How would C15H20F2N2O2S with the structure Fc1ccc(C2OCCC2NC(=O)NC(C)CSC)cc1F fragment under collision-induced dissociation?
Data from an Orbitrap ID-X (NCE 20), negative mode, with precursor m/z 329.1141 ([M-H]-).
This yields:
41.998, 349 "CNO-"; 46.996, 716 "CH3S-"; 59.025, 1000 "CH3N2O-"; 99.057, 246 "C4H7N2O-"; 147.060, 871 "C5H11N2OS-"; 224.054, 155; 240.085, 317; 241.081, 111; 281.112, 607 "C14H18FN2OS-"; 329.116, 139
